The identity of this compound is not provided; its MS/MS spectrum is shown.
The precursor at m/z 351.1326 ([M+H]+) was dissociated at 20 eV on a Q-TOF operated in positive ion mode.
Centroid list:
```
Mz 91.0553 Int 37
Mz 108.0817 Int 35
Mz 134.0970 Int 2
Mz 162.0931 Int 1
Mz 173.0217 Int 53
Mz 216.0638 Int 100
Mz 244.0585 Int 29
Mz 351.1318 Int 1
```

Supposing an [M+H]+ ion, M works out to 351.1326 - 1.0073 = 350.1253 Da.
Elemental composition C18H17F3N2O2 (+3.2 ppm, RDBE 10), picked from 88 formulas within 10 ppm.
Diagnostic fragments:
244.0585 C11H9F3NO2+, loss of C7H9N
216.0638 C10H9F3NO+, loss of C8H9NO
173.0217 C8H4F3O+, loss of C10H14N2O
Fragments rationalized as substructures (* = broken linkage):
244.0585 *C(=O)C(C)NC(=O)c1ccccc1C(F)(F)F
216.0638 *C(C)NC(=O)c1ccccc1C(F)(F)F
173.0217 *C(=O)c1ccccc1C(F)(F)F
Solution: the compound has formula C18H17F3N2O2 and SMILES CC(NC(=O)c1ccccc1C(F)(F)F)C(=O)NCc1ccccc1.
